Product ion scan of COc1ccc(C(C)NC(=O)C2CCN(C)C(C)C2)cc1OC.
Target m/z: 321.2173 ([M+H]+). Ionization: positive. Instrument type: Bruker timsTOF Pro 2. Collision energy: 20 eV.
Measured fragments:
135.056 (3), 140.107 (23, C8H14NO+), 152.082 (3, C9H12O2+), 157.134 (10, C8H17N2O+), 165.092 (100, C10H13O2+), 175.123 (5), 232.145 (24, C15H20O2+), 321.218 (91, C18H29N2O3+)
